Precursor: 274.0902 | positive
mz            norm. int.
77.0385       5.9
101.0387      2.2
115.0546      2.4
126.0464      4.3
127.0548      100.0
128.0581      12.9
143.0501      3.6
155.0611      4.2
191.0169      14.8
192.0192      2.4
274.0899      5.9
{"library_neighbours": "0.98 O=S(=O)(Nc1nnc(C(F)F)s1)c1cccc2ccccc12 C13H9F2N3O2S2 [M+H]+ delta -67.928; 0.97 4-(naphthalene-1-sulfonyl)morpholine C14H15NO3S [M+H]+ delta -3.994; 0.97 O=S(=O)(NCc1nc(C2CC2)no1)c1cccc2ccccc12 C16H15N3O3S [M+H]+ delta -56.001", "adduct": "[M+H-H2O]+", "neutral_mass": "291.0929", "formula": "C15H17NO3S", "fragments": "191.0169 C10H7O2S+; 127.0548 C10H7+; 126.0464 C10H6+; 77.0385 C6H5+", "diagnostic_ions": "77.0385 = phenyl", "smiles": "O=S(=O)(NCC1(O)CCC1)c1cccc2ccccc12", "instrument": "Bruker timsTOF Pro 2", "collision_energy": "stepped 20/40/60 eV", "ccs": "158.4"}
